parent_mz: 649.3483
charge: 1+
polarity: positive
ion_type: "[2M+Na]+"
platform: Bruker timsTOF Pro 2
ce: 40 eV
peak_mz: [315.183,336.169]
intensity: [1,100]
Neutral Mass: 313.1790
Formula: C18H23N3O2
Fragments: 336.169 C18H23N3NaO2+
Rdbe: 9
